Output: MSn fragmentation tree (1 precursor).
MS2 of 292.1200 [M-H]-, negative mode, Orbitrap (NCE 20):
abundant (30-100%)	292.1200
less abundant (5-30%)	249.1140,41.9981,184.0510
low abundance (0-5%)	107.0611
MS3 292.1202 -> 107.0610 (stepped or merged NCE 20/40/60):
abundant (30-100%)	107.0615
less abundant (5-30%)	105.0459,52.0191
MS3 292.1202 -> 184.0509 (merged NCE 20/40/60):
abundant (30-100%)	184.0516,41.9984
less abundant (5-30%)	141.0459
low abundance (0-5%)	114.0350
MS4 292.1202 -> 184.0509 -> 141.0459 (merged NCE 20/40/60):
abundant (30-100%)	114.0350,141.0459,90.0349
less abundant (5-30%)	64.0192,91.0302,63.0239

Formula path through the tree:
C16H14N5O- -(C10H7N3O)-> C6H7N2-
C16H14N5O- -(C6H8N2)-> C10H6N3O- -(CHNO)-> C9H5N2-
Question: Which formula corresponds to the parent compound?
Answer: C16H15N5O
Question: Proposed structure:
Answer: O=C(Nc1cccc(-c2ccn[nH]2)c1)c1n[nH]c2c1CCC2
